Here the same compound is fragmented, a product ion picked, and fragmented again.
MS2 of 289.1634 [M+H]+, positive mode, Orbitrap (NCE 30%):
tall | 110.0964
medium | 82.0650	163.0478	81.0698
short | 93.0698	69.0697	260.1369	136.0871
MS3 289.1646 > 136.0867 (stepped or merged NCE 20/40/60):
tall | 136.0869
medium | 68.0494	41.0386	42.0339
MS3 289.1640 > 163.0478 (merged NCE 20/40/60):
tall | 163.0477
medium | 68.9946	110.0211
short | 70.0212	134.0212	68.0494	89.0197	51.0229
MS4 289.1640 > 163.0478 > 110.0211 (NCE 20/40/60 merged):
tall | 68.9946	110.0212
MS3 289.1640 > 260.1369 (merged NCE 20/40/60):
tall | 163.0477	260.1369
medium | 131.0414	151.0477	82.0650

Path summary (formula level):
C13H20F3N4+ -(C6H10F3N)-> C7H10N3+
C13H20F3N4+ -(C7H14N2)-> C6H6F3N2+ -(C3H3N)-> C3H3F3N+
C13H20F3N4+ -(CH3N)-> C12H17F3N3+
Q: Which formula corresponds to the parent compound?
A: C13H19F3N4
Q: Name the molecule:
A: N-{[1-methyl-3-(trifluoromethyl)-1H-pyrazol-5-yl]methyl}-5-azaspiro[3.4]octan-8-amine
Q: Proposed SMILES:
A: Cn1nc(C(F)(F)F)cc1CNC1CCNC12CCC2
